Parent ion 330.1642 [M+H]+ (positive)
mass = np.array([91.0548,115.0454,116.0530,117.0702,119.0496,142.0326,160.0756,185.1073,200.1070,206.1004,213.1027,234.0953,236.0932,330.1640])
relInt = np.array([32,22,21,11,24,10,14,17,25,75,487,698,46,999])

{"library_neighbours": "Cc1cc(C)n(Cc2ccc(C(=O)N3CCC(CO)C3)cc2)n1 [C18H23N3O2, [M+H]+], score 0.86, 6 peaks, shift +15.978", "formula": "C18H23N3OS", "fragments": "236.0932 C15H12N2O+, 234.0953 C13H16NOS+, 213.1027 C13H13N2O+, 206.1004 C12H16NS+, 91.0548 C7H7+", "diagnostic_ions": "91.0548 = benzyl/tropylium", "groups": "amide; thioether; benzene ring; pyrazole", "smiles": "Cc1cc(C)n(Cc2ccc(C(=O)N3CCCSCC3)cc2)n1", "instrument": "Bruker timsTOF Pro 2", "collision_energy": "20 eV", "ccs": "188.1"}
